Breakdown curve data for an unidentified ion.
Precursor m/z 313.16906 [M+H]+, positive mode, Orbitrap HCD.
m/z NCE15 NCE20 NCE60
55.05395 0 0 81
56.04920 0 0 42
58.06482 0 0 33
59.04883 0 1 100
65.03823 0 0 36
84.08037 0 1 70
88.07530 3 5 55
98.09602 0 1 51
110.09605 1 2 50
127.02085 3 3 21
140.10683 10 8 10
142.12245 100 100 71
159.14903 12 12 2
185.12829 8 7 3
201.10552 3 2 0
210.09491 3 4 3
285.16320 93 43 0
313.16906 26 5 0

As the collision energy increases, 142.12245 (C8H16NO+) gives way to 59.04883 (C3H7O+) as the dominant ion.
fragments: 159.14903 C8H19N2O+, 142.12245 C8H16NO+, 140.10683 C8H14NO+, 110.09605 C7H12N+, 98.09602 C6H12N+, 88.07530 C4H10NO+, 84.08037 C5H10N+, 65.03823 C5H5+
formula: C14H24N4O2S
smiles: C1(NC(=O)c2snnc2CCC)CCN(CCOC)CC1
